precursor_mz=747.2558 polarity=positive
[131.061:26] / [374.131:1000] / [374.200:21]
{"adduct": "[2M+H]+", "formula": "C19H17F2N3O3", "groups": "carboxylic acid; amide; benzene ring; pyridine; aryl fluoride", "smiles": "O=C(O)CCN(Cc1cccc(F)c1F)C(=O)Cc1c[nH]c2ncccc12", "instrument": "Bruker timsTOF Pro 2", "collision_energy": "40 eV", "ccs": "259.6"}
